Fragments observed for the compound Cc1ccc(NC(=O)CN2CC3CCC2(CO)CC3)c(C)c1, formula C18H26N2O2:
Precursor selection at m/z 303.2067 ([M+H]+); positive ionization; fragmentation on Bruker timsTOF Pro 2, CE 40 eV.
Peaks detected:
high: 79.0545, 105.0700, 134.0967, 136.1124, 154.1232. mid: 82.0655, 91.0543, 95.0856, 107.0857, 122.0966, 123.0807, 191.1183.
